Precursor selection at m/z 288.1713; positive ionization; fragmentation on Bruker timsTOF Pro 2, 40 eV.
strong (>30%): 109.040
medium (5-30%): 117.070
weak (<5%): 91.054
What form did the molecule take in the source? [M+H]+
Possible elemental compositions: C13H22FN3O3 (-1.7 ppm), C16H21N3O2 (+2.3 ppm), C15H26ClNO2 (-4.1 ppm), C13H25N3O2S (-9.5 ppm); 14 CHNOPSFCl formulas within 10 ppm
What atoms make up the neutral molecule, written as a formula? C16H21N3O2
Interpreted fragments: 117.070 C9H9+; 109.040 C5H5N2O+; 91.054 C7H7+
Which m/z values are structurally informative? 91.054 = benzyl/tropylium
Structure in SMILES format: COCC(Cc1ccccc1)N(C)C(=O)c1cnn(C)c1
